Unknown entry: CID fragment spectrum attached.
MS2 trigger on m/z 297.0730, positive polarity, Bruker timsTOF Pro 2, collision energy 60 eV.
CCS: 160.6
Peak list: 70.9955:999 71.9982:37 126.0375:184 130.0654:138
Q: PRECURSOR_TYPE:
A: [M+H]+
Q: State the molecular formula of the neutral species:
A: C13H16N2O2S2
Q: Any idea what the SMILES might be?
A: CCc1nc(CNc2ccccc2S(C)(=O)=O)cs1
